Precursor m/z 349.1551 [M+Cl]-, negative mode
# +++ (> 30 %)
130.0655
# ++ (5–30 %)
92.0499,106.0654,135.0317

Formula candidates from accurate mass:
C18H25F3O (-0.2 ppm), C16H22N6O (+0.6 ppm), C21H24F2 (+3.5 ppm), C14H27N4O2P (-4.7 ppm), C15H26N2O5 (+4.9 ppm); 11 CHNOPSFCl formulas within 5 ppm
Based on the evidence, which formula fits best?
C16H22N6O
Fragment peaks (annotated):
92.0499 C6H6N-
What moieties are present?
urea; benzene ring; pyrimidine
What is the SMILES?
Cc1ccccc1NC(=O)Nc1cnc(N(C)C)nc1N(C)C
Which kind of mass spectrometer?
Orbitrap ID-X
Which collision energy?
NCE 60
